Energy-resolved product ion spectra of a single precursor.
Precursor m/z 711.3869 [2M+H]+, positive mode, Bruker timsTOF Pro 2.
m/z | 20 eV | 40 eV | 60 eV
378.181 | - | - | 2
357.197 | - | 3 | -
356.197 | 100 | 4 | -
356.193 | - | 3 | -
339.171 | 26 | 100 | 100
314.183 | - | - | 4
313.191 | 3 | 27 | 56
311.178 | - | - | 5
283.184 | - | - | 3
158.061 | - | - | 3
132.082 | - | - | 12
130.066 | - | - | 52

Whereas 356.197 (C20H26N3O3+) is the most intense fragment under gentle conditions, 339.171 (C20H23N2O3+) prevails under harsh ones.
{"fragments": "356.197 C20H26N3O3+; 339.171 C20H23N2O3+; 313.191 C19H25N2O2+; 132.082 C9H10N+; 130.066 C9H8N+", "formula": "C20H25N3O3", "smiles": "C(=O)(Cn1cc(C(N)=O)c2ccccc21)N1CCC(C2CCOCC2)C1", "name": "1-{2-[3-(oxan-4-yl)pyrrolidin-1-yl]-2-oxoethyl}-1H-indole-3-carboxamide"}
